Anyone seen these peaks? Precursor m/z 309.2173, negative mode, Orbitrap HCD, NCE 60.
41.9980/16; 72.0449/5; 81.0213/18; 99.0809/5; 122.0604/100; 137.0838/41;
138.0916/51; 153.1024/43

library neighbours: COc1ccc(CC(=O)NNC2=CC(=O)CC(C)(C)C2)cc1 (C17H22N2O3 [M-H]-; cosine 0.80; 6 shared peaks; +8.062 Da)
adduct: [M-H]-
formula: C17H30N2O3
fragments: 153.1024 C8H13N2O-; 138.0916 C8H12NO-; 137.0838 C8H11NO-; 122.0604 C7H8NO-; 81.0213 C4H3NO-
smiles: CCCCCC(O)CCC(=O)NNC1=CC(=O)CC(C)(C)C1
name: N'-(5,5-dimethyl-3-oxocyclohex-1-en-1-yl)-4-hydroxynonanehydrazide
